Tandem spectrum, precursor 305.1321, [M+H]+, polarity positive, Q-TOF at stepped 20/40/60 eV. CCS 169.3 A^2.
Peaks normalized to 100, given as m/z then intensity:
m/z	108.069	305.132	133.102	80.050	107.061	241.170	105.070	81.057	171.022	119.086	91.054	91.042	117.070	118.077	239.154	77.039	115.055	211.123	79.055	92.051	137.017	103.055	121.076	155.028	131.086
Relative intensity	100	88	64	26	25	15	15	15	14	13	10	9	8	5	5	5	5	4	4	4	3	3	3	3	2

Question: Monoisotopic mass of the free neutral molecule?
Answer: 304.1245
Question: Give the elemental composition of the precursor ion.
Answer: C16H21N2O2S+
Question: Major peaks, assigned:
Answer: 133.102 C10H13+, 108.069 C6H8N2+, 80.050 C5H6N+
Question: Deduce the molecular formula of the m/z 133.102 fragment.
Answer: C10H13+
Question: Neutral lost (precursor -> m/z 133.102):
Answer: C6H8N2O2S
Question: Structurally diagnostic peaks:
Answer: 77.039 = phenyl
Question: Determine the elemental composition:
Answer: C16H20N2O2S
Question: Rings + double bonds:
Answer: 8
Question: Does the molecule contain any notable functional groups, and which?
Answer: aniline nitrogen, sulfonamide, benzene ring, pyridine
Question: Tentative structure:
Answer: Cc1cccnc1NS(=O)(=O)c1c(C)c(C)cc(C)c1C
Question: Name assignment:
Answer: 2,3,5,6-tetramethyl-N-(3-methylpyridin-2-yl)benzene-1-sulfonamide
